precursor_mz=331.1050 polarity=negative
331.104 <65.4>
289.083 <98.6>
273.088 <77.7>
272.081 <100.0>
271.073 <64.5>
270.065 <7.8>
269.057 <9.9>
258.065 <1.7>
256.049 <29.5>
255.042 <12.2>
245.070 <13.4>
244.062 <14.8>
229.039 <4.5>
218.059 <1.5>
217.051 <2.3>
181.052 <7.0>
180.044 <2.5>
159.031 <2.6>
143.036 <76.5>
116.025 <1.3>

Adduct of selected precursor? [M-H]-. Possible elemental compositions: C8H13F5N8O (-2.9 ppm), C16H12N8O (-3.4 ppm), C13H21N2O6P (-4.4 ppm), C10H25ClN4O2S2 (+4.6 ppm), C14H20O9 (+4.6 ppm); 36 CHNOPSFCl formulas within 5 ppm. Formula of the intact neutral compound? C16H12N8O. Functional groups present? benzene ring; pyridine; imidazole. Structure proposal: c12ccc(-n3c(-c4nonc4N)nc4cnccc43)cc1[nH]c(C)n2. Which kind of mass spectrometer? Orbitrap ID-X, MSn scans merged into one pseudo-MS2. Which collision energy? NCE 20/30/40/60 merged.
